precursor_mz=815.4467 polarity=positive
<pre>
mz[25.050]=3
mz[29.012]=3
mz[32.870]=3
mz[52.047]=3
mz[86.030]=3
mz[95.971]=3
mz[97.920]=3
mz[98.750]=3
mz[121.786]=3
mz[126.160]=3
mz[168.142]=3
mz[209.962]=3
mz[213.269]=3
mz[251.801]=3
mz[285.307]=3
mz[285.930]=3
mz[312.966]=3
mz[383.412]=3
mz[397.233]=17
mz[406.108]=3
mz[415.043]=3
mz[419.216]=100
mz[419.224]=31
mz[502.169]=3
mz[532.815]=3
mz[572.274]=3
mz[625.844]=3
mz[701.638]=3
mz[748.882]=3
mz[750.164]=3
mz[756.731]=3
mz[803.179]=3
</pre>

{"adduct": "[2M+Na]+", "formula": "C21H28N6O2", "rdbe": "11", "groups": "amide; pyridine; piperidine; pyrazole", "smiles": "CC1CCCN(c2cc(C(=O)N3CCCC(c4cc(C(N)=O)[nH]n4)C3)ccn2)C1", "instrument": "Bruker timsTOF Pro 2", "collision_energy": "stepped 20/40/60 eV", "ccs": "280.5"}
